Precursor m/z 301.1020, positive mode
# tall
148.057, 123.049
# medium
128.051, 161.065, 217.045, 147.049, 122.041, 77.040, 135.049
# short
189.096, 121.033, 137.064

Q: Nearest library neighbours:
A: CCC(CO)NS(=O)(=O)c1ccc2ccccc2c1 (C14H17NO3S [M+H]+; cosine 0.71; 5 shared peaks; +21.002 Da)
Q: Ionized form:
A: [M+H]+
Q: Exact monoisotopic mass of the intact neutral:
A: 300.0944
Q: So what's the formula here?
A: C13H17FN2O3S
Q: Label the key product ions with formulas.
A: 217.045 C8H10FN2O2S+, 148.057 C9H7FN+, 122.041 C7H5FN+
Q: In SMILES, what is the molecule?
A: C1CC2CN(c3ccc(S(=O)(=O)NC)cc3F)CC1O2
Q: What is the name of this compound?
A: 3-fluoro-N-methyl-4-{8-oxa-3-azabicyclo[3.2.1]octan-3-yl}benzene-1-sulfonamide
Q: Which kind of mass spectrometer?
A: Bruker timsTOF Pro 2
Q: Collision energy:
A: 60 eV
Q: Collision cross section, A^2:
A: 167.6
